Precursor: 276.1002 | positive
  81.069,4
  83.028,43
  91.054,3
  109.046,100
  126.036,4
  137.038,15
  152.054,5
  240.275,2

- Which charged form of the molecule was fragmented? [M+Na]+
- Elemental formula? C13H16FNO3
- formula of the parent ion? C13H16FNNaO3+
- Fragment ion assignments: 109.046 C7H6F+, 91.054 C7H7+
- Rings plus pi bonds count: 6
- Candidate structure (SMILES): CCN(CCC(=O)O)C(=O)c1cc(F)ccc1C
- Instrument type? Bruker timsTOF Pro 2
- CE: 60 eV
- CCS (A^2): 165.8
